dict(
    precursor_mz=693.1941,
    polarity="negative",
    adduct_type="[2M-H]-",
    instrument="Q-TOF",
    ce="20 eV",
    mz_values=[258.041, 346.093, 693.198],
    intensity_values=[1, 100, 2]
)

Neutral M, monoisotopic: 347.1005. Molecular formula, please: C17H17NO7. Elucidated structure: COc1cc(C(=O)NCc2cc(C(=O)O)c(C)o2)cc2c1OCCO2. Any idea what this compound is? 5-{[(8-methoxy-2,3-dihydro-1,4-benzodioxin-6-yl)formamido]methyl}-2-methylfuran-3-carboxylic acid.
